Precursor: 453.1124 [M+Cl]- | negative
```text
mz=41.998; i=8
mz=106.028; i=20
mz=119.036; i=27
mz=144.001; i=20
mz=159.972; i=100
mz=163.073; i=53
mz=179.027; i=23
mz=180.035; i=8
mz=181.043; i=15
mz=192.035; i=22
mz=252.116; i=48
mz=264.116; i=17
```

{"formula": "C18H20ClFN8O", "instrument": "Orbitrap ID-X", "collision_energy": "NCE 60"}
